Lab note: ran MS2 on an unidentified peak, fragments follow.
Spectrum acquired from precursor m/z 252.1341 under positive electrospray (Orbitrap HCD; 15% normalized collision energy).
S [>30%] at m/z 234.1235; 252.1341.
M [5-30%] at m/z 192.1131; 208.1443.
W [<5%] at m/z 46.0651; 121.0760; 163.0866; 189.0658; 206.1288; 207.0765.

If [M+H]+ is correct, the neutral compound is 252.1341 - 1.0073 = 251.1268 Da.
3 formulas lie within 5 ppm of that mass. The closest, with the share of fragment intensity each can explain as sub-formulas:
C10H19F2N3S +0.2 ppm, 2%
C12H17N3O3 -0.7 ppm, 97%
C7H18ClN7O +2.7 ppm, 1%
The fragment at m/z 234.1235 argues against C10H19F2N3S, since only C12H17N3O3 gives a fit, namely C12H16N3O2+.
The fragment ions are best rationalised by C12H17N3O3 (delta -0.7 ppm, RDBE 6).
Sub-formulas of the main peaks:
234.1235 C12H16N3O2+, loss of water (H2O)
208.1443 C11H18N3O+, loss of carbon dioxide (CO2)
192.1131 C10H14N3O+, loss of C2H4O2
189.0658 C10H9N2O2+, loss of C2H9NO
163.0866 C9H11N2O+, loss of C3H7NO2
Bond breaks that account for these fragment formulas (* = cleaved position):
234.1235 *C(=O)C1CCC(=O)N(CC)C1c1cnn(C)c1
208.1443 *C1CCC(=O)N(CC)C1c1cnn(C)c1
Our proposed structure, CCN1C(=O)CCC(C(=O)O)C1c1cnn(C)c1, matches the formula C12H17N3O3.
